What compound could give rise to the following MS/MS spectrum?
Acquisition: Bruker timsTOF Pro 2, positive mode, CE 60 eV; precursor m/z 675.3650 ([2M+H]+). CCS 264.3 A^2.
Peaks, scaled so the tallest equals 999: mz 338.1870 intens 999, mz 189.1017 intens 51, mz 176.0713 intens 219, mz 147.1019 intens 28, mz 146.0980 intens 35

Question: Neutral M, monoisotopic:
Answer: 337.1790
Question: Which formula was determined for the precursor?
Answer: C40H47N6O4+
Question: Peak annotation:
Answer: 338.1870 C20H24N3O2+; 189.1017 C11H13N2O+; 176.0713 C10H10NO2+
Question: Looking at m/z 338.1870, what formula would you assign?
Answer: C20H24N3O2+
Question: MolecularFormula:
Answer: C20H23N3O2
Question: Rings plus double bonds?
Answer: 11
Question: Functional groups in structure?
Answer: amide, pyridine, piperidine
Question: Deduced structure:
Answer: O=C(c1cc(=O)[nH]c2c1CCCC2)N1CCCC(c2ccccn2)C1
